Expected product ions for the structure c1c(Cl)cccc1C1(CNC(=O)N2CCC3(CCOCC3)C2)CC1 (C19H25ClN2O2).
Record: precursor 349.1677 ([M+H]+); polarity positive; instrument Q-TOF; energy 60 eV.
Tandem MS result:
S (> 30 %):
77.039 [C6H5+]; 79.054 [C6H7+]; 81.070 [C6H9+]; 91.055 [C7H7+]; 95.086 [C7H11+]; 129.070 [C10H9+]; 130.078 [C10H10+]; 138.092 [C8H12NO+]
CCS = 183.3
